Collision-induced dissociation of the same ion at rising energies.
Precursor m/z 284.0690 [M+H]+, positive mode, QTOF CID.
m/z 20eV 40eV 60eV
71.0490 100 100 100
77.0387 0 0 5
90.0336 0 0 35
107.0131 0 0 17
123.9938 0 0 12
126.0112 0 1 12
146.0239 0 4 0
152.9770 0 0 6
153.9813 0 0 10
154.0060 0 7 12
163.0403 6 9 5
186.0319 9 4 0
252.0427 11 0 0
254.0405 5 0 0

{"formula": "C13H14ClNO4", "smiles": "COC(=O)c1ccc(Cl)c(NC(=O)C2CCCO2)c1"}
